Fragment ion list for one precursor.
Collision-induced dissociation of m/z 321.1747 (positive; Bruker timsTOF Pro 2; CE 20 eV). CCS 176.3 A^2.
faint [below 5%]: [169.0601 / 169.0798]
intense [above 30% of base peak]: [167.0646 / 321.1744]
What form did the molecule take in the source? [M+H]+
Monoisotopic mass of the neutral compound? 320.1671
Report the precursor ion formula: C16H25N4OS+
Which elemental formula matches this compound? C16H24N4OS
Q: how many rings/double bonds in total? 7
List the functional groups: lactam; tertiary amine; piperazine; thiazole
Suggested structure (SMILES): C1CCC2NC(=O)CN(Cc3csc(N(C)C4CC4)n3)C2C1
